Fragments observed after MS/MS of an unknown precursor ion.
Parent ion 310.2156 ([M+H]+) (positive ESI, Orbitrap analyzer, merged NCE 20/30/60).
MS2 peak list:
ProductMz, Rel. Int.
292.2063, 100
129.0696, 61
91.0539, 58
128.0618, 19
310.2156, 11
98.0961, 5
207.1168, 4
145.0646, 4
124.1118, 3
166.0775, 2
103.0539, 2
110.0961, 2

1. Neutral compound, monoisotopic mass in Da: 309.2093
2. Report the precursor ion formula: C21H28NO+
3. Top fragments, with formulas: 292.2063 C21H26N+; 129.0696 C10H9+; 91.0539 C7H7+
4. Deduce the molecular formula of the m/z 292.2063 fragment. C21H26N+
5. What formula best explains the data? C21H27NO
6. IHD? 9
7. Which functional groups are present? alcohol; tertiary amine; benzene ring; piperidine
8. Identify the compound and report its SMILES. c1ccccc1C(O)(CCCN1CCCCC1)c1ccccc1
9. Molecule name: Diphenidol
